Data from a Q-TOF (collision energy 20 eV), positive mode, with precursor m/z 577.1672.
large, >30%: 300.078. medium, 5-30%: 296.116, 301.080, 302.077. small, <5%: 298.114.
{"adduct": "[2M+Na]+", "formula": "C13H15N3O2S"}
